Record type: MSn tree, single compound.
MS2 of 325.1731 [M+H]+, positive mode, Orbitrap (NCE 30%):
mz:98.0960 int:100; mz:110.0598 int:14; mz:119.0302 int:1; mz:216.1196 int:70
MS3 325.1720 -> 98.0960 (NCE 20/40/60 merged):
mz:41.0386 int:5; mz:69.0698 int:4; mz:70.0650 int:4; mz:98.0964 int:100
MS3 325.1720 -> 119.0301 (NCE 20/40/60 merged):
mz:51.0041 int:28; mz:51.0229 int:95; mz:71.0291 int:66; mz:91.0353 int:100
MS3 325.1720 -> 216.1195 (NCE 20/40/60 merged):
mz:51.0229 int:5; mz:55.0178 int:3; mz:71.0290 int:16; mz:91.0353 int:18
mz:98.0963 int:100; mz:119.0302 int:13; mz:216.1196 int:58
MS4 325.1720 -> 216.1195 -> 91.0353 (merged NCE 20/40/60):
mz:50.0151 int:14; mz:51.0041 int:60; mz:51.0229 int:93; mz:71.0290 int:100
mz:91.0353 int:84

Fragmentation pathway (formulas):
C17H23F2N2O2+ -(C11H11F2NO2)-> C6H12N+
C17H23F2N2O2+ -(C12H18N2O)-> C5H5F2O+
C17H23F2N2O2+ -(C6H7NO)-> C11H16F2NO+ -(C7H11NO)-> C4H5F2+
{"formula": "C17H22F2N2O2", "smiles": "Cc1cnccc1OCC1CCN(C(=O)C2CC(F)(F)C2)CC1"}
